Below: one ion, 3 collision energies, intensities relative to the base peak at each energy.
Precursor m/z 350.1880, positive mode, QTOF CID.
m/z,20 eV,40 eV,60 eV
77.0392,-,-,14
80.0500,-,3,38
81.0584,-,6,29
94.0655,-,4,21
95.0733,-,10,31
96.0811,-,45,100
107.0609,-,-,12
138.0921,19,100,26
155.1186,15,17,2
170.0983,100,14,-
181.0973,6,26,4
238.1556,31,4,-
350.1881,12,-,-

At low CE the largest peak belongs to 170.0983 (C9H13FNO+); by high CE, 96.0811 (C6H10N+) is largest.
Q: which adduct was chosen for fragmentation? [M+H]+. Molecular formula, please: C18H24FN3O3. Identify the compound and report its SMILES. Cc1noc(C)c1CC(C)NC(=O)NCC(C)Oc1ccccc1F.
